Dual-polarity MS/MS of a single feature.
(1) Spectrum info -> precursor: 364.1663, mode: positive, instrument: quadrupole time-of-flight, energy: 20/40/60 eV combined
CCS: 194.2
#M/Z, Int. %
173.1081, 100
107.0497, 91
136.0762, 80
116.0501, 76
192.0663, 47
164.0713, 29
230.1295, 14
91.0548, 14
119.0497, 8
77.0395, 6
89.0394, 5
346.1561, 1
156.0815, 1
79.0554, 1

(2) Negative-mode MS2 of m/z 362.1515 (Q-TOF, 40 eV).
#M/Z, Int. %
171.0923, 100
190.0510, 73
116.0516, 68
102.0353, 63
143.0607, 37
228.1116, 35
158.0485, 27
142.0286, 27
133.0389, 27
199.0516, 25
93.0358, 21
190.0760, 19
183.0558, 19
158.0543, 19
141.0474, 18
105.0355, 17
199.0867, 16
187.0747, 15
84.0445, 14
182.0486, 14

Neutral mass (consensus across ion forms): 363.1590 from 364.1663 as [M+H]+, 363.1588 from 362.1515 as [M-H]-
Q: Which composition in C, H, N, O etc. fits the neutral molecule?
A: C21H21N3O3
Q: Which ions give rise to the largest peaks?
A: from the [M+H]+ precursor, 192.0663 C10H10NO3+, 173.1081 C11H13N2+, 136.0762 C8H10NO+, 116.0501 C8H6N+, 107.0497 C7H7O+
Q: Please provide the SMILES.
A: N#Cc1ccc(CN(C(=O)CNC(=O)Cc2ccc(O)cc2)C2CC2)cc1
Q: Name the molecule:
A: N-[(4-cyanophenyl)methyl]-N-cyclopropyl-2-[2-(4-hydroxyphenyl)acetamido]acetamide
